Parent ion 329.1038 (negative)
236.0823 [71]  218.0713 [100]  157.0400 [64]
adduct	[M-H]-
formula	C19H14N4O2
precursor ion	C19H13N4O2-
fragments	236.0823 C14H10N3O-
smiles	Cc1cc(-c2nc3ncccc3o2)ccc1NC(=O)c1cccnc1
instrument	Orbitrap ID-X
collision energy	NCE 60
